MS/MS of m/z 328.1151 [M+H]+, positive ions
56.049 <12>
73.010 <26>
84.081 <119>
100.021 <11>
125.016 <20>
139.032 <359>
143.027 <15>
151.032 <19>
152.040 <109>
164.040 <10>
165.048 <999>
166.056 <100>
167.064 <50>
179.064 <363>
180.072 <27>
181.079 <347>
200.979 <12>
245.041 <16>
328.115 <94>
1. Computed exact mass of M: 327.1075
2. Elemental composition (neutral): C14H21N3O2S2
3. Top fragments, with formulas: 181.079 C9H13N2S+, 179.064 C9H11N2S+, 165.048 C8H9N2S+, 139.032 C6H7N2S+, 84.081 C5H10N+
4. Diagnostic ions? 84.081 = tetrahydropyridinium (piperidine type)
5. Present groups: sulfonamide, piperidine, imidazole, thiazole
6. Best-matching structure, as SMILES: Cc1cn2c(S(=O)(=O)N3CCCCC3)c(C(C)C)nc2s1
7. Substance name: 1-{[2-METHYL-6-(PROPAN-2-YL)IMIDAZO[2,1-B][1,3]THIAZOL-5-YL]SULFONYL}PIPERIDINE
8. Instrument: Orbitrap ID-X
9. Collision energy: NCE 60
